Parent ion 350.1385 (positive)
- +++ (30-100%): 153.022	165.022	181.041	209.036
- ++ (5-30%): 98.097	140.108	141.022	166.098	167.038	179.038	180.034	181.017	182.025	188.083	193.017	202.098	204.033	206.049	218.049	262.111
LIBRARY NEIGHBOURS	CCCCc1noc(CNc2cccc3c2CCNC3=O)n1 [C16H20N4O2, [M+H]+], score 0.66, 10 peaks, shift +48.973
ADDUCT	[M+H]+
FORMULA	C16H20ClN5O2
FRAGMENTS	167.038 C8H8ClN2+, 165.022 C8H6ClN2+, 153.022 C7H6ClN2+
SMILES	CC(=O)Nc1ccc(Cl)cc1NC(=O)c1cn(CCC(C)C)nn1
INSTRUMENT	Bruker timsTOF Pro 2
COLLISION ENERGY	40 eV
CCS	182.4
